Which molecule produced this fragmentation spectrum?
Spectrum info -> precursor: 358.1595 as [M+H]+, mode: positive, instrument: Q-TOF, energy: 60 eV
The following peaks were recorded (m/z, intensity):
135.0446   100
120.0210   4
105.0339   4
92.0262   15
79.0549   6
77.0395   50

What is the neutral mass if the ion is [M+H]+? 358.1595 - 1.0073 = 357.1522 Da.
66 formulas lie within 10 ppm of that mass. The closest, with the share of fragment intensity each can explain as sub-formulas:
C14H18F3N7O -0.8 ppm, 100%
C12H23N9S2 +1.2 ppm, 100%
C19H23N3O2S +3.2 ppm, 100%
C11H19N9O5 +3.7 ppm, 100%
C15H23N3O7 -3.9 ppm, 100%
The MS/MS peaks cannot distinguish C19H23N3O2S from C12H23N9S2. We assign C19H23N3O2S (+3.2 ppm error, RDBE 10).
Fragment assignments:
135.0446 C8H7O2+, loss of C11H17N3S; methylenedioxybenzyl or methoxybenzoyl
105.0339 C7H5O+, loss of C12H19N3OS; benzoyl
79.0549 C6H7+, loss of C13H17N3O2S
77.0395 C6H5+, loss of C13H19N3O2S; phenyl
Assign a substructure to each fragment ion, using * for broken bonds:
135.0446 *C(=O)c1ccccc1OC
105.0339 *c1ccccc1OC
79.0549 *c1ccccc1*
77.0395 *c1ccccc1*
Record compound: N-{6-azaspiro[2.5]octan-1-yl}-2-methoxy-N-[(1,3-thiazol-2-yl)methyl]benzamide [C19H23N3O2S] COc1ccccc1C(=O)N(Cc1nccs1)C1CC12CCNCC2
No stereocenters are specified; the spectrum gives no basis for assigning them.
